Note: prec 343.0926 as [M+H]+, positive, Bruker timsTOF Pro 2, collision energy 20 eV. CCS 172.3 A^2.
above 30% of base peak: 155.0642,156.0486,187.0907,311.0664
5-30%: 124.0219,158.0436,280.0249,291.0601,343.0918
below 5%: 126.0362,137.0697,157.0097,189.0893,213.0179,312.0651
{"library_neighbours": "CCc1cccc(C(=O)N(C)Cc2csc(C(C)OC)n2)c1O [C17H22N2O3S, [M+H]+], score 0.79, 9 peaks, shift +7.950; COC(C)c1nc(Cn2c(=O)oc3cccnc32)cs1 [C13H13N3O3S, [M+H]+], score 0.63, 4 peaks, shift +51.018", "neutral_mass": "342.0850", "formula": "C15H16F2N2O3S", "precursor_ion": "C15H17F2N2O3S+", "neutral_losses": "CH4O (methanol) to 311.0664", "smiles": "COC(C)c1nc(CN(C)C(=O)c2c(O)cc(F)cc2F)cs1"}
